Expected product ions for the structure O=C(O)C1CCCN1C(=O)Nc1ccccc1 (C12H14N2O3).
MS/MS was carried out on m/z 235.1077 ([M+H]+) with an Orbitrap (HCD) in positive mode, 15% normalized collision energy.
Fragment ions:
116.0705 100 C5H10NO2+
70.0649 69 C4H8N+
235.1085 26 C12H15N2O3+
189.1026 12 C11H13N2O+
94.0650 8 C6H8N+
114.0549 2 C5H8NO2+
